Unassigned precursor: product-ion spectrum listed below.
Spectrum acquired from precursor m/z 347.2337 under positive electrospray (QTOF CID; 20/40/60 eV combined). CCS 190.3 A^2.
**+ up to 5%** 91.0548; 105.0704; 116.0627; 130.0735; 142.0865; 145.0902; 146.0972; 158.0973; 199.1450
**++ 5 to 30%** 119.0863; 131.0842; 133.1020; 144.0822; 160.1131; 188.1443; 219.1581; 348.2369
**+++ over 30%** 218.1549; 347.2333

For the [M+H]+ case the neutral comes to 347.2337 - 1.0073 = 346.2264 Da.
Taking C20H30N2O3 from the 19 candidates at 10 ppm (+2.3 ppm error, RDBE 7).
Main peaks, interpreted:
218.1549 C14H20NO+, loss of C6H11NO2
188.1443 C13H18N+, loss of C7H13NO3
160.1131 C11H14N+, loss of C9H17NO3
144.0822 C10H10N+, loss of C10H21NO3
133.1020 C10H13+, loss of C10H18N2O3
131.0842 C10H11+, loss of C10H20N2O3
119.0863 C9H11+, loss of C11H20N2O3
Annotated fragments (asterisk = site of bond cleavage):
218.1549 *CN1CC(c2cc(C)ccc2C)OCC1C
133.1020 *CC(*)c1cc(C)ccc1C
131.0842 *CC(*)c1cc(C)ccc1C
119.0863 *C(*)c1cc(C)ccc1C
Answer: 3-[2-(2,5-dimethylphenyl)-5-methylmorpholin-4-yl]-1-(morpholin-4-yl)propan-1-one; C20H30N2O3; Cc1ccc(C)c(C2CN(CCC(=O)N3CCOCC3)C(C)CO2)c1
